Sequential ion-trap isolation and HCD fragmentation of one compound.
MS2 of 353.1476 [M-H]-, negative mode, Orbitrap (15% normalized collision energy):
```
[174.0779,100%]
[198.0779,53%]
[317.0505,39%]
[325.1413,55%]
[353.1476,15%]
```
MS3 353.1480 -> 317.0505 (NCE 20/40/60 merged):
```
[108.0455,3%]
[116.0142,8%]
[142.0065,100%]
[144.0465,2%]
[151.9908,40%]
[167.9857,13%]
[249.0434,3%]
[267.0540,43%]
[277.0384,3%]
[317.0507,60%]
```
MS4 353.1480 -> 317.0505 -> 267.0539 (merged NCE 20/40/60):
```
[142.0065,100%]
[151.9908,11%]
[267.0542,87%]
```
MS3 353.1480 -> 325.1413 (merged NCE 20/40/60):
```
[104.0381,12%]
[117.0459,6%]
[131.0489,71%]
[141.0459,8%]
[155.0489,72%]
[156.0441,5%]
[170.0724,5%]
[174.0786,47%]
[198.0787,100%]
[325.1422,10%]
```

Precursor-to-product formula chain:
C16H17N8O2- -(N2)-> C16H17N6O2-
Give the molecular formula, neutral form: C16H18N8O2. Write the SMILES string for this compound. Cn1nnnc1-c1cccc(NC(=O)c2cn(CC3(C)COC3)nn2)c1.
